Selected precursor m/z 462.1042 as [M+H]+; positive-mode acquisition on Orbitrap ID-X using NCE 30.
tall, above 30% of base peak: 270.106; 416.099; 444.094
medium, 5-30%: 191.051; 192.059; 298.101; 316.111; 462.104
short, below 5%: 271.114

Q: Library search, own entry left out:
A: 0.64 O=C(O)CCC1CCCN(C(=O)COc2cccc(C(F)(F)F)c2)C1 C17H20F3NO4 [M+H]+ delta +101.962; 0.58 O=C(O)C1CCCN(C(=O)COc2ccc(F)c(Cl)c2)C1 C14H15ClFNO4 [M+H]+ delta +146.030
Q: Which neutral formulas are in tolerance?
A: C22H21ClFN3O3S (-1.5 ppm), C16H29Cl2N3O4S2 (-1.6 ppm), C14H22ClF2N5O6S (+4.7 ppm); 170 CHNOPSFCl formulas within 5 ppm
Q: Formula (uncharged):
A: C22H21ClFN3O3S
Q: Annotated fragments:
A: 444.094 C22H20ClFN3O2S+, 416.099 C21H20ClFN3OS+, 270.106 C15H16N3S+
Q: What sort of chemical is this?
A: Benzenoids > Phenol ethers
Q: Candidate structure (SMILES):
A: O=C(O)C1(Cc2cccc(Nc3nccs3)n2)CCC(Oc2cccc(Cl)c2F)CC1
